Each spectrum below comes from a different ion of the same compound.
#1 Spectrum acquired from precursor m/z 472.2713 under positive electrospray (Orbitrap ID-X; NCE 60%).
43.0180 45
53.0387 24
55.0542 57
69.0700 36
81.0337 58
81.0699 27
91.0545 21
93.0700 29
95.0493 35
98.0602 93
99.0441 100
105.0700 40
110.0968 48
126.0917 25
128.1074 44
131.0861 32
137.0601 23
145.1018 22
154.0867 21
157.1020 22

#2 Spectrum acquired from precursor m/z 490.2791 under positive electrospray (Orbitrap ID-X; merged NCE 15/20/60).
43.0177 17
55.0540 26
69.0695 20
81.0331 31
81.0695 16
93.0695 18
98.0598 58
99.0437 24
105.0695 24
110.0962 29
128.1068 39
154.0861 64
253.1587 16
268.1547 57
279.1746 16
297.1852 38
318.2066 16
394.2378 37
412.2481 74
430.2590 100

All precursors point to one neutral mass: 507.2852 from 472.2713 as [M+H-2H2O]+, 507.2824 from 490.2791 as [M+H-H2O]+.
Q: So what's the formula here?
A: C27H41NO8
Q: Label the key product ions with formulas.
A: from the [M+H-H2O]+ precursor, 430.2590 C25H36NO5+, 412.2481 C25H34NO4+, 268.1547 C14H22NO4+, 154.0861 C8H12NO2+, 98.0598 C5H8NO+
Q: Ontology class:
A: Fatty Acyls
Q: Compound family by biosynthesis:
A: Fatty acids; Fatty amides
Q: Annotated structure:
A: CC(=O)OC(C)C=CC(=O)NC1CC(C)C(CC=C(C)C=CC2OC(C)(O)CC3(CO3)C2O)OC1C
